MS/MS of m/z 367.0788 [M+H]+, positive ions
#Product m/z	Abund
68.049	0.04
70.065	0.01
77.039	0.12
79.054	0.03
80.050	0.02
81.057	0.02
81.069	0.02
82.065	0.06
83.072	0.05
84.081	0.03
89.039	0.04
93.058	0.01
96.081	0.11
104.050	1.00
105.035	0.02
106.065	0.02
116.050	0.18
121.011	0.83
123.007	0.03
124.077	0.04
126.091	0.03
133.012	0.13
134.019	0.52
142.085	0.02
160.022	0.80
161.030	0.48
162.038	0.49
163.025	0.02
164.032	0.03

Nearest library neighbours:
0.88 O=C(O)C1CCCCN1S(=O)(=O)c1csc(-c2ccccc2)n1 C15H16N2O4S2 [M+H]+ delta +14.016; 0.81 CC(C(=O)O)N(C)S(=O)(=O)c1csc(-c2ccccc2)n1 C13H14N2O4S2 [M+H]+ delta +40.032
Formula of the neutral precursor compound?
C16H18N2O4S2
Any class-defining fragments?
77.039 = phenyl
SMILES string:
O=C(O)CC1CCCN(S(=O)(=O)c2csc(-c3ccccc3)n2)C1
MS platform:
Bruker timsTOF Pro 2
Collision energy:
60 eV
CCS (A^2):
180.4
